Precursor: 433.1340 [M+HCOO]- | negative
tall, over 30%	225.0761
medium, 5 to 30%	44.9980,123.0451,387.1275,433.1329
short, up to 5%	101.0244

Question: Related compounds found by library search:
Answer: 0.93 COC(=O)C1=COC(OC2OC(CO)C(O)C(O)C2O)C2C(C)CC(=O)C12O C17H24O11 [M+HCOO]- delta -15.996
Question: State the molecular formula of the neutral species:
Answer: C17H24O10
Question: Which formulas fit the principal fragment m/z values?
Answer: 387.1275 C17H23O10-, 225.0761 C11H13O5-, 123.0451 C7H7O2-, 101.0244 C4H5O3-, 44.9980 CHO2-
Question: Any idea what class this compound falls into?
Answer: Lipids and lipid-like molecules > Prenol lipids > Terpene glycosides
Question: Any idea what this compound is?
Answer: Geniposide
Question: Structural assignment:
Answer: OC1C(CO)OC(OC2OC=C(C(=O)OC)C3CC=C(CO)C23)C(O)C1O
Question: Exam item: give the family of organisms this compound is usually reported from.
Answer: Rubiaceae
Question: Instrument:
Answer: Orbitrap ID-X
Question: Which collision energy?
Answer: 15% (normalized)
